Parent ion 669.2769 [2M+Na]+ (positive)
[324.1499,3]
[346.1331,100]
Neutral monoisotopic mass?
323.1434
Composition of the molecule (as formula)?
C19H18FN3O
Formula, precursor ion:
C38H36F2N6NaO2+
Instrument:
Bruker timsTOF Pro 2
Which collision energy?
40 eV
Collision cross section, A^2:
251.2
